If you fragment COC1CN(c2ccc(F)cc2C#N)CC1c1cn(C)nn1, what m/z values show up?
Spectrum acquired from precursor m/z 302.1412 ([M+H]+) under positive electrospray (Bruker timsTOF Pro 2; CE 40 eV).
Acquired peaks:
strong (>30%): 227.0853 107.0605 226.0779 199.0669 107.0731 187.0670 200.0739 201.0809 94.0652
medium (5-30%): 186.0612 147.0362 185.0627 149.0512 198.0611 106.0653 174.0692
CCS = 165.0
